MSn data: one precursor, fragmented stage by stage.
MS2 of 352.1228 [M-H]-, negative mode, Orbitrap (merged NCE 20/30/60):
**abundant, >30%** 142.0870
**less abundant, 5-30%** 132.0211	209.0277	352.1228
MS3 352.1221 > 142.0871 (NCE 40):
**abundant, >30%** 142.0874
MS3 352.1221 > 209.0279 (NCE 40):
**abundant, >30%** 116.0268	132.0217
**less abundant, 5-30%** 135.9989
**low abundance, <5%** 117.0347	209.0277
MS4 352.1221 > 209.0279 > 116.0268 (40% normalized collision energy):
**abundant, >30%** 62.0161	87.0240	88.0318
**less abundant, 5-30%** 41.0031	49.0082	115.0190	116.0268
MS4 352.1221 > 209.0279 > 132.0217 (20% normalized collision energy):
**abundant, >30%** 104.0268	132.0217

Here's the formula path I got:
C17H22NO5S- -(C10H10O3S)-> C7H12NO2-
C17H22NO5S- -(C7H13NO2)-> C10H9O3S- -(C2H5O2S)-> C8H4O-
formula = C17H23NO5S
smiles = CCS(=O)(=O)c1ccc(CC(=O)NC2(C(=O)O)CCCCC2)cc1
